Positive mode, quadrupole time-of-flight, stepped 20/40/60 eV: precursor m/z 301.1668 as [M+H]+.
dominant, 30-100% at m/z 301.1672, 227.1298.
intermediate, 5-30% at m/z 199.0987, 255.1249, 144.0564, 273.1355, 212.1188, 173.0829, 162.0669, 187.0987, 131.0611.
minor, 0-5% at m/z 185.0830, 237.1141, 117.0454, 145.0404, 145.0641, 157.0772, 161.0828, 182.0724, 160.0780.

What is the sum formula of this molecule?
C16H20N4O2
Which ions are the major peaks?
255.1249 C14H15N4O+, 227.1298 C13H15N4+, 199.0987 C11H11N4+
Give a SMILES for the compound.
CCOC(=O)C1CCCN(c2nc(N)c3ccccc3n2)C1
